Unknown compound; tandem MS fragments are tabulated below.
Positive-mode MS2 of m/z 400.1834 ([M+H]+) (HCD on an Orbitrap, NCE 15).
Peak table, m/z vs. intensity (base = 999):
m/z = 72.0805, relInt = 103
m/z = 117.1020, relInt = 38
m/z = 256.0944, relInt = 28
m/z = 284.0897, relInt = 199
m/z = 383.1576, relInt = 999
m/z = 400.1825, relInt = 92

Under [M+H]+, neutral M equals 400.1834 - 1.0073 = 399.1761 Da.
Mass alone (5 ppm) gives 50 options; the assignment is C19H24F3N3O3, error -2.1 ppm, RDBE 8.
Assign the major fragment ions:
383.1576 C19H22F3N2O3+, loss of ammonia (H3N)
284.0897 C14H13F3NO2+, loss of C5H12N2O
117.1020 C5H13N2O+, loss of C14H12F3NO2
72.0805 C4H10N+, loss of C15H15F3N2O3
Assigned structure CC(C)N(CC(N)=O)C(=O)C1CCN(C(=O)c2ccc(C(F)(F)F)cc2)CC1; molecular formula C19H24F3N3O3.
